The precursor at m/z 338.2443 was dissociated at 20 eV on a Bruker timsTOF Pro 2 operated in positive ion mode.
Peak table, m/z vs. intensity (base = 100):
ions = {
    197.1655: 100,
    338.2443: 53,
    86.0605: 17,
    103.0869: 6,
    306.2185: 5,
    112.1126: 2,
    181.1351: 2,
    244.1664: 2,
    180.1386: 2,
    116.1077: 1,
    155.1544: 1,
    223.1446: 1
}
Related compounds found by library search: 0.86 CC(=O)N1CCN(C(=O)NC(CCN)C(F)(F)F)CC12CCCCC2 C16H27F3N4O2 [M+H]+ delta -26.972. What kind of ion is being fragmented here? [M+H]+. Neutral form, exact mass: 337.2365. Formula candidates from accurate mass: C18H31N3O3 (+1.4 ppm), C11H28FN9O2 (+6.0 ppm), C16H30F3N3O (+8.7 ppm); 16 CHNOPSFCl formulas within 10 ppm. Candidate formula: C18H31N3O3. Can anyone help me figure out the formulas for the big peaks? 197.1655 C11H21N2O+; 103.0869 C4H11N2O+; 86.0605 C4H8NO+. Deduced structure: COC1CCCC1NC(=O)N1CCN(C(C)=O)C2(CCCCC2)C1.
